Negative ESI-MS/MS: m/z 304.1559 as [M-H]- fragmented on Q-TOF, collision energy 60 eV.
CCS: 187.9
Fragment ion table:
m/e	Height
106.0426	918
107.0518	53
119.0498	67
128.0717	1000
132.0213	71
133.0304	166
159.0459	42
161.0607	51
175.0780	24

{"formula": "C17H23NO4", "smiles": "CC(C)Oc1cccc(CC(=O)N2CCC(C(=O)O)CC2)c1"}
